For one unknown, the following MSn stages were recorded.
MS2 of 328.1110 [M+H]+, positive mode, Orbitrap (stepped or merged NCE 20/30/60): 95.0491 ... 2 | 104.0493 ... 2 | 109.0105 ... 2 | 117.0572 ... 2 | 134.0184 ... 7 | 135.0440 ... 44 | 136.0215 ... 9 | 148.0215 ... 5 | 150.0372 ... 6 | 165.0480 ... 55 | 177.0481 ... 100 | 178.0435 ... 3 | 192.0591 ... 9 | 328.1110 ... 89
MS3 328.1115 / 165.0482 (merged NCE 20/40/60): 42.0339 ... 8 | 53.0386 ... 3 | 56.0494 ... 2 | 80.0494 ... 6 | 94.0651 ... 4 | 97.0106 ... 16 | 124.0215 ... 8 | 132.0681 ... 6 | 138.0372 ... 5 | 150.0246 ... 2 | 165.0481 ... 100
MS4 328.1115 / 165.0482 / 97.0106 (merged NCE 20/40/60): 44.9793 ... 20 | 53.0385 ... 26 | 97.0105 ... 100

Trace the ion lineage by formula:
C17H18N3O2S+, minus C9H9NO2 gives C8H9N2S+
formula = C17H17N3O2S
smiles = COc1ccccc1C(=O)NCc1cc(-c2cccs2)nn1C
